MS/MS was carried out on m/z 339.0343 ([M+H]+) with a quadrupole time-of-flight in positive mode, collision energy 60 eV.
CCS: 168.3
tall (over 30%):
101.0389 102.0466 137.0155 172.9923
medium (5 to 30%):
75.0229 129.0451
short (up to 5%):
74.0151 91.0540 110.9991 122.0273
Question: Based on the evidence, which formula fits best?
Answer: C12H16Cl2N2O3S
Question: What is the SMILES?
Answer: Clc1cccc(Cl)c1C(C)C(=O)NCCNS(C)(=O)=O
Question: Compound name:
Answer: 2-(2,6-dichlorophenyl)-N-(2-methanesulfonamidoethyl)propanamide
